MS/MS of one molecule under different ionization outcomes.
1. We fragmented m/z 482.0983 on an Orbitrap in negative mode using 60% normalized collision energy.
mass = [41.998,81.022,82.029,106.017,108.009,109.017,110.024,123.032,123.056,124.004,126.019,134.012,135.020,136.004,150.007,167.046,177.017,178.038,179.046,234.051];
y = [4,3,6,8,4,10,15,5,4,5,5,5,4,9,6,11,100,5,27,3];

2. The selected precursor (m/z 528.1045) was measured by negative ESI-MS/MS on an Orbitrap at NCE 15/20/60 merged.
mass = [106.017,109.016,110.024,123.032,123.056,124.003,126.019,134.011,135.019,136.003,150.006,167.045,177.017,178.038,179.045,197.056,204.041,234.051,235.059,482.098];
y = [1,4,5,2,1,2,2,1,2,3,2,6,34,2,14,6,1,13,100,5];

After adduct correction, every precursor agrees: 483.1056 from 482.0983 as [M-H]-; 483.1063 from 528.1045 as [M+HCOO]-.
formula: C24H19F2N3O4S
fragments: from the [M+HCOO]- precursor, 482.098 C24H18F2N3O4S-, 110.024 C5H4NO2-, 109.016 C5H3NO2-
name: Baloxavir
smiles: O=C1c2c(O)c(=O)ccn2N(C2c3ccccc3SCc3c2ccc(F)c3F)C2COCCN12
